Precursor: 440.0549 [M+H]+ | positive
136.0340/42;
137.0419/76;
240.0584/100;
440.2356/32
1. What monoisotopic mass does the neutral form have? 439.0472
2. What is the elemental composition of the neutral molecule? C18H15F2N3O4S2
3. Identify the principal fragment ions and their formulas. 240.0584 C10H8F2N3O2+; 137.0419 C8H9S+
4. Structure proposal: CC1CC(NC(=O)c2ccc(-c3noc(C(F)F)n3)cc2)c2ccsc2S1(=O)=O
5. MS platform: Orbitrap ID-X
6. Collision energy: NCE 20%
